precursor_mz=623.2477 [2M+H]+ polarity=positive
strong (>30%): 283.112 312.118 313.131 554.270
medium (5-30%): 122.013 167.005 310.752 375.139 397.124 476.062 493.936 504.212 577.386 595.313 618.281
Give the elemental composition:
C15H21NO4S
Instrument:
Bruker timsTOF Pro 2
Collision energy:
20 eV
CCS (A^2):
228.4
